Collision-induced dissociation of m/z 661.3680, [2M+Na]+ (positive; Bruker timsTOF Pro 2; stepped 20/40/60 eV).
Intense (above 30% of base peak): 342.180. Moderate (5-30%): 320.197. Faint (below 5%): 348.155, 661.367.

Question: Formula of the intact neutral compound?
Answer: C17H25N3O3
Question: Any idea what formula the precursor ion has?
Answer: C34H50N6NaO6+
Question: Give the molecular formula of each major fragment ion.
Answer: 342.180 C17H25N3NaO3+
